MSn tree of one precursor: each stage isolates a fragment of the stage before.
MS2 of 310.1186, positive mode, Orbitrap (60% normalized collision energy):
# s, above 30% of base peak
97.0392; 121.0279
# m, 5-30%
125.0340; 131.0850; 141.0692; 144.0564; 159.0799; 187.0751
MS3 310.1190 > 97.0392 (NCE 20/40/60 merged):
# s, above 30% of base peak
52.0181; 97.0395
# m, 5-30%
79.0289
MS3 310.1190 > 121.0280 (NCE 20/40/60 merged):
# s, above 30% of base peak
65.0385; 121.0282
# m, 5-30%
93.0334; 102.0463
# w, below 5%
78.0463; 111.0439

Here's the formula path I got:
C17H16N3O3+ -(C10H11N3O)-> C7H5O2+
ADDUCT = [M+H]+
FORMULA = C17H15N3O3
SMILES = O=C1CC2(CCN(C(=O)c3cnccn3)C2)Oc2ccccc21
